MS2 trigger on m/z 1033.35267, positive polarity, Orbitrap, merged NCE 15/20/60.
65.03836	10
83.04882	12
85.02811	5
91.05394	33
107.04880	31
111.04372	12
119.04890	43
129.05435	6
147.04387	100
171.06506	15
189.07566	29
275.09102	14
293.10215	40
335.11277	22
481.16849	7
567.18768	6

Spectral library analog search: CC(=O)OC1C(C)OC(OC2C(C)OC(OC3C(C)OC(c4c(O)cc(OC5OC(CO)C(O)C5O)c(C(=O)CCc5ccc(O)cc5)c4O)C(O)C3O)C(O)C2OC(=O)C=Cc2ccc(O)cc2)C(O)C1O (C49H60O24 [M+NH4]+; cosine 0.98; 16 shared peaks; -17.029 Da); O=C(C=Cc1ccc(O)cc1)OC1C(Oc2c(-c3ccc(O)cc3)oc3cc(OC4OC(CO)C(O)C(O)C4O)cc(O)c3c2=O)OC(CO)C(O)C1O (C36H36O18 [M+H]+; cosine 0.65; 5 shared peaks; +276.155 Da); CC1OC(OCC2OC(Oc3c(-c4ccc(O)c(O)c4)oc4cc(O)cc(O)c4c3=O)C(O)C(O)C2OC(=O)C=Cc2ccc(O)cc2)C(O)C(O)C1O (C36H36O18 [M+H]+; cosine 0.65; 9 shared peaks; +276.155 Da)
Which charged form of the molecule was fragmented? [M+H]+
Neutral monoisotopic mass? 1032.3475
Formula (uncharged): C49H60O24
Seeing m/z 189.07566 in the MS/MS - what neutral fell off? C41H48O19
Which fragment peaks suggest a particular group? 147.04387 = coumaroyl acylium; 107.04880 = hydroxybenzyl; 91.05394 = benzyl/tropylium
What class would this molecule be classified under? Flavonoid glycosides
Connectivity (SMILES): CC(=O)OC1C(OC2C(C)OC(Oc3cc(O)c(C4OCC(O)C(O)C4OC4OC(C)C(O)C(O)C4O)c(O)c3C(=O)CCc3ccc(O)cc3)C(OC(=O)C=Cc3ccc(O)cc3)C2O)OC(C)C(O)C1O
